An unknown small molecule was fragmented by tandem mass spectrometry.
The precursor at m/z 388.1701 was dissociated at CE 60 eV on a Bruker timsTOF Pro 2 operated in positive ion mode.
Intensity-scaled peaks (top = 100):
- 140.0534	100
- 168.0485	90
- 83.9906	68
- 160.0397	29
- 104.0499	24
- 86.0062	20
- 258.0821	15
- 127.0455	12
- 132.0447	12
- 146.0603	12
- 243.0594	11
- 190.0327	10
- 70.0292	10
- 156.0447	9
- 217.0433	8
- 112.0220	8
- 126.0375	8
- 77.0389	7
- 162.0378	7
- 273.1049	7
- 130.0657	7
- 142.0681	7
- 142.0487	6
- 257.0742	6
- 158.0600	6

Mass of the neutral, [M+H]+ basis: 388.1701 - 1.0073 = 387.1628 Da
Candidate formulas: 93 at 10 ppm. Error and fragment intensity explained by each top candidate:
C17H26FN3O4S 0.0 ppm, 86%
C18H30NO4PS -1.3 ppm, 86%
C20H25N3O3S +3.0 ppm, 95%
Result: C20H25N3O3S explains the most MS/MS signal at +3.0 ppm, RDBE 10.
Candidate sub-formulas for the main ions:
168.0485 C8H10NOS+, loss of C12H16N2O2
160.0397 C9H6NO2+, loss of C11H20N2OS
140.0534 C7H10NS+, loss of C13H16N2O3
104.0499 C7H6N+, loss of C13H20N2O3S
83.9906 C3H2NS+, loss of C17H24N2O3
Candidate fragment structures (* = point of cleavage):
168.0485 *C(=O)c1cnc(C(C)(C)C)s1
160.0397 *C(=O)Nc1cccc(C(*)=O)c1C
140.0534 *c1cnc(C(C)(C)C)s1
104.0499 *Nc1cccc(*)c1C
Correct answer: Cc1c(NC(=O)c2cnc(C(C)(C)C)s2)cccc1C(=O)N1CCOCC1 with formula C20H25N3O3S
